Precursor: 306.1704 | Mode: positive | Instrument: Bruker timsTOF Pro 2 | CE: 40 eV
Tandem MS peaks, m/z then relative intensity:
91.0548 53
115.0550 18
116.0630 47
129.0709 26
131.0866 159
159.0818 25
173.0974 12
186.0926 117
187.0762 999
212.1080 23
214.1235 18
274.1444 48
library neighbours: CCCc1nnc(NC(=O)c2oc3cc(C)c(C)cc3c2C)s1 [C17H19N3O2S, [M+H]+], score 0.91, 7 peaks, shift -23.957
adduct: [M+H]+
candidate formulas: C17H23NO4 (+1.4 ppm), C12H24ClN5O2 (+4.2 ppm), C15H28FNS2 (-5.2 ppm); 18 CHNOPSFCl formulas within 10 ppm
formula: C17H23NO4
fragments: 274.1444 C16H20NO3+; 187.0762 C12H11O2+; 186.0926 C12H12NO+; 131.0866 C10H11+; 116.0630 C9H8+
rdbe: 7
groups: amide; methoxy; benzene ring; furan
smiles: COCC(COC)NC(=O)c1oc2c(C)ccc(C)c2c1C
